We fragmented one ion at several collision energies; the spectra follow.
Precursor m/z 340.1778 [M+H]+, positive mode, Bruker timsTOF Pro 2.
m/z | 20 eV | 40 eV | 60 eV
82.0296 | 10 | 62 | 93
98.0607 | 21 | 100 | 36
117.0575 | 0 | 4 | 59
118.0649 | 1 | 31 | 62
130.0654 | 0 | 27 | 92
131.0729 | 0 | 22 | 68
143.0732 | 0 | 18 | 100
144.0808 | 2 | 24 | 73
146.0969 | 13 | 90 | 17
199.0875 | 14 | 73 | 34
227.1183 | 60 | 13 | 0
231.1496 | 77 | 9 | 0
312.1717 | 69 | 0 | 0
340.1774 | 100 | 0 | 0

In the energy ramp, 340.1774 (C18H22N5O2+) starts as the base peak and 143.0732 (C10H9N+) ends as it.
Q: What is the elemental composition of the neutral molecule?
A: C18H21N5O2
Q: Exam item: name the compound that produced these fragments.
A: 1-{2-[1-(1-methyl-1H-1,2,3-triazole-5-carbonyl)-2,3-dihydro-1H-indol-3-yl]ethyl}pyrrolidin-2-one
Q: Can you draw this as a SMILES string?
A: C(CN1CCCC1=O)C1CN(C(=O)c2cnnn2C)c2ccccc21
